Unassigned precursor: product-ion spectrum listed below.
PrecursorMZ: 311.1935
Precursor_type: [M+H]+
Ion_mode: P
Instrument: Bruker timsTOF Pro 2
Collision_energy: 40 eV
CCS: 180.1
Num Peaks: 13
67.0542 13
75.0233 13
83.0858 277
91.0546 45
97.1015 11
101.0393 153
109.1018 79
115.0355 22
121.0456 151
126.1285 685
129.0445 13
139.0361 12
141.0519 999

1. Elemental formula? C17H24F2N2O
2. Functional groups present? amide; primary amine; benzene ring; aryl fluoride
3. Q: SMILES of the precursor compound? CC(NC(=O)C(N)CC1CCCCC1)c1ccc(F)c(F)c1
4. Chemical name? 2-amino-3-cyclohexyl-N-[1-(3,4-difluorophenyl)ethyl]propanamide
